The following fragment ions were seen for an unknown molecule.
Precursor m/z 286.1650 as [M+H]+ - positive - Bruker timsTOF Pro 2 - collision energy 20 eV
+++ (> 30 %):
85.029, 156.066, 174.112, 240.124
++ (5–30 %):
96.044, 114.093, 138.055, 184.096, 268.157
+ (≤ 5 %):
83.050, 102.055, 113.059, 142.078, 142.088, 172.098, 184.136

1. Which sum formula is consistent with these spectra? C14H23NO5
2. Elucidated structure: CCOC1CC1C(=O)N(CCC(=O)O)C1CCOCC1
